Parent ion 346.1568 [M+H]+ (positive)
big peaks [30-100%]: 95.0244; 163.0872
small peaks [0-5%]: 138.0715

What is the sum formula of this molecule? C18H20FN3O3. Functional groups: carboxylic acid, amide, benzene ring, pyrazole, aryl fluoride. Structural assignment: O=C(NC(Cc1ccc(F)cc1)C(=O)O)c1ccn(C2CCCC2)n1. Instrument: Bruker timsTOF Pro 2. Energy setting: 40 eV. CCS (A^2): 180.2.
